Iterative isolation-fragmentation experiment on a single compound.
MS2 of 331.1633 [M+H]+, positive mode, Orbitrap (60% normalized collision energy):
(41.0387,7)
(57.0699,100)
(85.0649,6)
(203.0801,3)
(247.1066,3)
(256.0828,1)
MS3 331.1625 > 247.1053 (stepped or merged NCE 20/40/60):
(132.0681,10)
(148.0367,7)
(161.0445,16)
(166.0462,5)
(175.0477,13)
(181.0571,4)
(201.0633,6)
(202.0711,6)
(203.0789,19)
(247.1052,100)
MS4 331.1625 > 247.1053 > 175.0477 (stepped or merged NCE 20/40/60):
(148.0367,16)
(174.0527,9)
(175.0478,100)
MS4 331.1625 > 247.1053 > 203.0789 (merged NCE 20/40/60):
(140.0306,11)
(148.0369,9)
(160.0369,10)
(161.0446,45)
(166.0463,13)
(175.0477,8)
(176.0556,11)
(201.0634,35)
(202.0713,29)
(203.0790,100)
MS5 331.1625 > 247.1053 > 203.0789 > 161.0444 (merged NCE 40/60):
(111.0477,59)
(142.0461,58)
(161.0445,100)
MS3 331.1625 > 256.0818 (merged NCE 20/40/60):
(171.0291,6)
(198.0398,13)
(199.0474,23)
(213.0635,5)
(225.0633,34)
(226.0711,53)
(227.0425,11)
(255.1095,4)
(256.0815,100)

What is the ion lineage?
C16H22F3N2O2+ -(C5H8O)-> C11H14F3N2O+ -(C4H8O)-> C7H6F3N2+
C16H22F3N2O2+ -(C5H8O)-> C11H14F3N2O+ -(C2H4O)-> C9H10F3N2+ -(C2H4N)-> C7H6F3N+
C16H22F3N2O2+ -(C4H11O)-> C12H11F3N2O+
Which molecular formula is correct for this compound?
C16H21F3N2O2
Best-matching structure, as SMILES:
CC(C)CC(=O)Nc1cc(C(F)(F)F)ccc1N1CCOCC1
